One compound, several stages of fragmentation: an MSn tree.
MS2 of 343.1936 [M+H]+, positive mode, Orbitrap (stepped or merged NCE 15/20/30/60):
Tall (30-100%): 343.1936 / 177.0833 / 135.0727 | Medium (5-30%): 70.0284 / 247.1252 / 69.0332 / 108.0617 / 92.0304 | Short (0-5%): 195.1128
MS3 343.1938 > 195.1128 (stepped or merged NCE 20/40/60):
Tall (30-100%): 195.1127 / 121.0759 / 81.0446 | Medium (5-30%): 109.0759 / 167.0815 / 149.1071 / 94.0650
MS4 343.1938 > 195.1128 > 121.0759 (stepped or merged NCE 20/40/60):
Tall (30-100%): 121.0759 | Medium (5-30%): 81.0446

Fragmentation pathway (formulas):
C16H25F2N4O2+ -(C6H10F2N2)-> C10H15N2O2+ -(C3H6O2)-> C7H9N2+
1. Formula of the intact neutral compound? C16H24F2N4O2
2. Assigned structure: CCn1nccc1C1OCCC1C(=O)N1CCN(CC(F)F)CC1
